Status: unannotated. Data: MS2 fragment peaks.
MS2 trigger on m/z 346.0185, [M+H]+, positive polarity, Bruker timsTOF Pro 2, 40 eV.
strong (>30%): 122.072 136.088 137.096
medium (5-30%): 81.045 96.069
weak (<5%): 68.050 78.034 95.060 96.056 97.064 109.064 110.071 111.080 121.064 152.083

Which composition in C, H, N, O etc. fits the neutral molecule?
C13H13Cl2N3O2S
Proposed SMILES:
Cn1c(CS(=O)(=O)c2ccc(Cl)c(Cl)c2)nnc1C1CC1
